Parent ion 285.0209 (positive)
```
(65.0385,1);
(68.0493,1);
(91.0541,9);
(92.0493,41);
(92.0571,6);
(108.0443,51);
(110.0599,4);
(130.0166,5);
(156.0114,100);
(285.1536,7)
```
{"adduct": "[M+H]+", "formula": "C10H9ClN4O2S", "rdbe": "8", "class": "Benzene and substituted derivatives / Benzenesulfonamides", "smiles": "Nc1ccc(S(=O)(=O)Nc2ccc(Cl)nn2)cc1", "name": "Sulfachloropyridazine", "instrument": "Orbitrap ID-X", "collision_energy": "NCE 30"}
